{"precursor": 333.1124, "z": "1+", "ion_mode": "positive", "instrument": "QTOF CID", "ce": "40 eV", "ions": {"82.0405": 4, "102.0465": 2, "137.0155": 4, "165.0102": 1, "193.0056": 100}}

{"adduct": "[M+H]+", "candidate_formulas": "C13H20N2O6S (+2.8 ppm), C16H17ClN4O2 (+3.4 ppm), C13H21Cl2F3N2 (+5.2 ppm), C11H15ClF2N8 (-7.5 ppm), C10H17F4N4O2P (+7.8 ppm); 81 CHNOPSFCl formulas within 10 ppm", "formula": "C16H17ClN4O2", "groups": "amide; benzene ring; furan; aryl chloride", "smiles": "Cc1c(C(=O)NCc2nncn2C(C)C)oc2ccc(Cl)cc12", "name": "5-chloro-3-methyl-N-{[4-(propan-2-yl)-4H-1,2,4-triazol-3-yl]methyl}-1-benzofuran-2-carboxamide"}
